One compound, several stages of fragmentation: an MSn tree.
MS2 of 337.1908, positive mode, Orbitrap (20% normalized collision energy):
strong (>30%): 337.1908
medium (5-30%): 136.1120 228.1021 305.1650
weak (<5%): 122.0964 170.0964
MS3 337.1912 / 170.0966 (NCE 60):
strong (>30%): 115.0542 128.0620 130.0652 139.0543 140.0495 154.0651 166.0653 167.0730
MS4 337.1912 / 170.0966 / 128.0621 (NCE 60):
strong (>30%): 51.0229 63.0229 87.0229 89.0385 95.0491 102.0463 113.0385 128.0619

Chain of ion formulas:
C21H25N2O2+, minus C9H13NO2 gives C12H12N+, minus C2H4N gives C10H8+
adduct	[M+H]+
formula	C21H24N2O2
np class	Alkaloids / Tryptophan alkaloids
smiles	CCC12C=CCN3CCC4(C(=C(C(=O)OC)C1)Nc1ccccc14)C32
name	Tabersonine
reported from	Catharanthus roseus, Voacanga africana, Tabernaemontana divaricata, Tabernaemontana dichotoma, among others
